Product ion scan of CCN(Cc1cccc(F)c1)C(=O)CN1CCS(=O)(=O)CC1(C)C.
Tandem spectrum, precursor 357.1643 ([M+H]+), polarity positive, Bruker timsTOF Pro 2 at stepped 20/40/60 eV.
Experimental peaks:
96.081 11
104.017 9
109.045 26
110.097 10
120.012 7
154.103 18
176.075 87
357.165 100
CCS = 182.0
